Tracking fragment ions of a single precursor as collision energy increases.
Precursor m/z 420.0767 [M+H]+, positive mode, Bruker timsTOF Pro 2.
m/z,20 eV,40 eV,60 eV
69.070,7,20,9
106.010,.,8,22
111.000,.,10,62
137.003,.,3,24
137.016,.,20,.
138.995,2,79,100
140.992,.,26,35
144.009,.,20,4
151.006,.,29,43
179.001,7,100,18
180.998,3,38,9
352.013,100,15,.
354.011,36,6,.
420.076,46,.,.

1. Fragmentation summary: 352.013 C12H10ClF3N3O2S+, 179.001 C8H4ClN2O+, 151.006 C7H4ClN2+, 144.009 C3H5F3NS+, 111.000 C6H4Cl+, 106.010 C3H2F2NO+, 69.070 C5H9+
2. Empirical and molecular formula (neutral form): C17H17ClF3N3O2S
3. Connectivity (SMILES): CC(C1CC1)N(CC(F)(F)F)C(=O)CSc1nnc(-c2ccccc2Cl)o1
